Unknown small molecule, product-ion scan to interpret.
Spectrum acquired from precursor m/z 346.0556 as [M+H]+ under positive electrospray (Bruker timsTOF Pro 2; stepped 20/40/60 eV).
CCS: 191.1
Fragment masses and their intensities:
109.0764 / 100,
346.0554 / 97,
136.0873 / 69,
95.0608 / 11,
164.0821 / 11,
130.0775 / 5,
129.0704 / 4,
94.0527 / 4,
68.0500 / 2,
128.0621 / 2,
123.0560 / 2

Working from [M+H]+: M = 346.0556 - 1.0073 = 345.0483 Da.
Elemental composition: C16H16BrN3O, +1.9 ppm, RDBE 10.
Explained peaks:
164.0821 C8H10N3O+, loss of C8H7Br
136.0873 C7H10N3+, loss of C9H7BrO
130.0775 C10H10+, loss of C6H7BrN3O
129.0704 C10H9+, loss of C6H8BrN3O
95.0608 C5H7N2+, loss of C11H10BrNO
Our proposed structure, Cc1nccc(C(=O)NC2CC(c3ccc(Br)cc3)C2)n1, matches the formula C16H16BrN3O.
